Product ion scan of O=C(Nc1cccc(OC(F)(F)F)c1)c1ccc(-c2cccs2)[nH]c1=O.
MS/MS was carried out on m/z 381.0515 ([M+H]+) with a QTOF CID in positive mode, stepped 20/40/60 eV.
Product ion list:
{"data": [[104.0497, 3, "C7H6N+"], [120.0082, 5, "C6H2NO2+"], [121.0111, 12], [133.0108, 3], [148.0218, 6], [176.0175, 2], [204.0118, 100, "C10H6NO2S+"], [206.0098, 6]]}
Collision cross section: 185.8
